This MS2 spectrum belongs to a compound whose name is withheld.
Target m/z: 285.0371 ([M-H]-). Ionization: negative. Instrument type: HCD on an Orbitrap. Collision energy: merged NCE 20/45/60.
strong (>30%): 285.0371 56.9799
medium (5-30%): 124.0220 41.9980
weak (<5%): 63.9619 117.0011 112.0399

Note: [M-H]- assumed; M = 285.0371 + 1.0073 = 286.0444 Da.
With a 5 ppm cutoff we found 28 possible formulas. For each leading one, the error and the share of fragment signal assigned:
C11H14N2O3S2 -0.7 ppm, 100%
C9H8F2N6OS -1.6 ppm, 93%
C8H12F2N2O5S +3.1 ppm, 100%
C8H15FN2O4S2 -4.7 ppm, 100%
Equal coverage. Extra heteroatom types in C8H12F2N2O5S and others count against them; C11H14N2O3S2 stands (-0.7 ppm, RDBE 6).
Candidate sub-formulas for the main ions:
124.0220 C6H6NS-, loss of C5H7NO3S
56.9799 C2HS-, loss of C9H12N2O3S
41.9980 CNO-, loss of C10H13NO2S2; cyanate
Substructure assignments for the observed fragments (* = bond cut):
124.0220 *c1cnc(C2CC2)s1
Final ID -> C1(S(=O)(=O)NC(=O)c2cnc(C3CC3)s2)CCC1 | C11H14N2O3S2
